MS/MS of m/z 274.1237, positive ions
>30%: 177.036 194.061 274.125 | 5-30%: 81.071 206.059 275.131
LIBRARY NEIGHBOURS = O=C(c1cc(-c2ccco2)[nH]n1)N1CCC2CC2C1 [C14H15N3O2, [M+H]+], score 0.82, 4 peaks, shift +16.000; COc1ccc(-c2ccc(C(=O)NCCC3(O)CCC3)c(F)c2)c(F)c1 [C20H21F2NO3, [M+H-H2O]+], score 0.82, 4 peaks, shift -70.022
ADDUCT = [M+H-NH3]+
NEUTRAL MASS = 290.1431
CANDIDATE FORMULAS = C16H19FN2O2 (-0.3 ppm), C11H20ClFN6 (+2.7 ppm), C15H24ClFO2 (-6.6 ppm); 21 CHNOPSFCl formulas within 10 ppm
FORMULA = C16H19FN2O2
SMILES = Cc1ccc(F)c2oc(C(=O)NC3(CN)CCCC3)cc12
NAME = N-[1-(aminomethyl)cyclopentyl]-7-fluoro-4-methyl-1-benzofuran-2-carboxamide
INSTRUMENT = Bruker timsTOF Pro 2
COLLISION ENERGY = 20 eV
